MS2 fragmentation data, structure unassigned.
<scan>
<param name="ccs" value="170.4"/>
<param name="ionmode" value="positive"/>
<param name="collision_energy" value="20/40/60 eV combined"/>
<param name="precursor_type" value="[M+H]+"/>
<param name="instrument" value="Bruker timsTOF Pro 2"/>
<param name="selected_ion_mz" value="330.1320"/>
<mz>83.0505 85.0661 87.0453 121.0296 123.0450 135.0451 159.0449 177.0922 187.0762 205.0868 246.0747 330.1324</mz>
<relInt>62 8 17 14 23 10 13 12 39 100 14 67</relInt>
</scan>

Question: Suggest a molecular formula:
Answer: C16H18F3NO3
Question: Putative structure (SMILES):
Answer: O=C(c1ccccc1OCC1CCCO1)N1CC(C(F)(F)F)C1
